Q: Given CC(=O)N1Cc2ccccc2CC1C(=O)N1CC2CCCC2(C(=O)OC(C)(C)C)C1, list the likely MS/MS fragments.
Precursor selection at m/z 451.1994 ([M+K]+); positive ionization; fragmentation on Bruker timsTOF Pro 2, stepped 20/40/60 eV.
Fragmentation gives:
[132.080, 0.185] C9H10N+; [184.076, 0.089] C12H10NO+; [202.080, 0.105]; [335.127, 0.148]; [335.138, 0.178] C15H24KN2O4+; [395.136, 0.253] C20H24KN2O4+; [395.146, 0.155]; [395.165, 0.173]; [451.197, 1.000] C24H32KN2O4+
Collision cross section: 207.1
